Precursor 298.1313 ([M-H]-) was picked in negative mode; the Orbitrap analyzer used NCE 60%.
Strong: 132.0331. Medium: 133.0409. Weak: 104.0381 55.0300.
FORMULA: C15H17N5O2
FRAGMENTS: 133.0409 C7H5N2O-, 132.0331 C7H4N2O-
SMILES: COCc1nc2n(n1)CC(Nc1nc3ccccc3o1)CC2
